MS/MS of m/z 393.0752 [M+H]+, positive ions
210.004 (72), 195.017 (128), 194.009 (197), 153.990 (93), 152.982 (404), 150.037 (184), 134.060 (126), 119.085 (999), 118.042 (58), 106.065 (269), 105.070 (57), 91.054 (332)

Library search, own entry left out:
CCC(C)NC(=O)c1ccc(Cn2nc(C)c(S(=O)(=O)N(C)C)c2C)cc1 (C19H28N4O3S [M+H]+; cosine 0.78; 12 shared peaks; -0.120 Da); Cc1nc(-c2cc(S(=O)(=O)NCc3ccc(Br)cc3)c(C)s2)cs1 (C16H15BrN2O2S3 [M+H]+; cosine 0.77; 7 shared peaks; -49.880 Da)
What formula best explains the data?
C18H20N2O2S3
List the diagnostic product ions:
91.054 = benzyl/tropylium
To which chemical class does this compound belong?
Benzene and substituted derivatives / Xylenes
Write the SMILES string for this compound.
Cc1ccc(C)c(CNS(=O)(=O)c2cc(-c3csc(C)n3)sc2C)c1
Best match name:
N-[(2,5-dimethylphenyl)methyl]-2-methyl-5-(2-methyl-1,3-thiazol-4-yl)thiophene-3-sulfonamide
Instrument:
Orbitrap ID-X
CE:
NCE 60%
